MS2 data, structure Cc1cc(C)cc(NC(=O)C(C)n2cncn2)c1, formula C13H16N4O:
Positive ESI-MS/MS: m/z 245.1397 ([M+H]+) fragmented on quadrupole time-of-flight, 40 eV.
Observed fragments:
high (> 30 %) | 133.0889 [C9H11N+] 148.1127 [C10H14N+]
mid (5–30 %) | 91.0544 [C7H7+] 105.0698 [C8H9+] 131.0856 132.0815 [C9H10N+] 161.0842
CCS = 165.4
